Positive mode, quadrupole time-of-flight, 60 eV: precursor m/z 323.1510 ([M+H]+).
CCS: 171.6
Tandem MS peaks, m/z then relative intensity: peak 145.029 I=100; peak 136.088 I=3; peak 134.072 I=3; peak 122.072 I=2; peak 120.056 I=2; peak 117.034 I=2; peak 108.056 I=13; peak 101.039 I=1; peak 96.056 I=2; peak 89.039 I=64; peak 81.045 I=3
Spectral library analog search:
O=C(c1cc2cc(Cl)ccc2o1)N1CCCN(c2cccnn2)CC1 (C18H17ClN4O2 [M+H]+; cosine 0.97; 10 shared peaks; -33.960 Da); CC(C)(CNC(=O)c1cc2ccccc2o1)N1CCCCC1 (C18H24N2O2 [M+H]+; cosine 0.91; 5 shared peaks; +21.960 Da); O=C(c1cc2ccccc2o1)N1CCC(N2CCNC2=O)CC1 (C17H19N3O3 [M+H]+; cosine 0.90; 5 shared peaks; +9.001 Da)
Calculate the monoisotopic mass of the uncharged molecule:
322.1430
State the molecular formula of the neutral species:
C18H18N4O2
Structure, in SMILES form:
O=C(c1cc2ccccc2o1)N1CCCN(c2cccnn2)CC1
